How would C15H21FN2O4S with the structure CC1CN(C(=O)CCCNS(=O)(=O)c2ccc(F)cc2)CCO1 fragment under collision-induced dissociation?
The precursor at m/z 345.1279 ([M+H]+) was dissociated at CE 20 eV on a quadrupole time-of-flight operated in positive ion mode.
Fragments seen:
peaks <- data.frame(m_z = c(102.0921, 158.9916, 170.1183, 244.0440, 345.1279),
  I = c(33, 13, 100, 20, 51),
  annotation = c("C5H12NO+", "C6H4FO2S+", "C9H16NO2+", "C10H11FNO3S+", "C15H22FN2O4S+"))
CCS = 177.7
